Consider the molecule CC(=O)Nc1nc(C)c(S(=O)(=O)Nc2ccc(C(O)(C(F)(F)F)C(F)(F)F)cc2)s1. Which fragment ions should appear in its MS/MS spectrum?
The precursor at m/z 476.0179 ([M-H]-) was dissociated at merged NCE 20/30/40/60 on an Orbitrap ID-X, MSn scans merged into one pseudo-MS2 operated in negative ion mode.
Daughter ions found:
BIG PEAKS (over 30%): [58.9959 / 68.9956 / 188.0326]
MID-SIZE PEAKS (5 to 30%): [111.0020 / 138.0360 / 187.0247 / 258.0349 / 476.0161]
